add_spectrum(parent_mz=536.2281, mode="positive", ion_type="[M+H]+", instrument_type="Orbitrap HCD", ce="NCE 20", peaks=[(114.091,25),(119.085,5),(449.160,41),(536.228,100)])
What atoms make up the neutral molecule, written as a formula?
C29H28F3N5O2
Fragment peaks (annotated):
449.160 C25H20F3N4O+, 114.091 C6H12NO+
2D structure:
Cc1ccc(C(=O)Nc2cccc(C(F)(F)F)c2)cc1-c1ccc2nc(NCCN3CCOCC3)ncc2c1
Annotated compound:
AMG-47a
